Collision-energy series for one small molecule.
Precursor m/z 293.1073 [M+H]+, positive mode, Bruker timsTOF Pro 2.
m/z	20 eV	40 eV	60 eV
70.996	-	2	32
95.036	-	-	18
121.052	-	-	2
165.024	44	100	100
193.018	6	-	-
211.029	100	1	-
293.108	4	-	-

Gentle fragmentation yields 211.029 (C7H7N4O2S+) as the main ion, while stronger fragmentation makes 165.024 (C6H5N4S+) the main ion.
From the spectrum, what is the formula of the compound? C13H16N4O2S. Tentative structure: O=C(Cc1csc(-c2nnc[nH]2)n1)OC1CCCCC1.
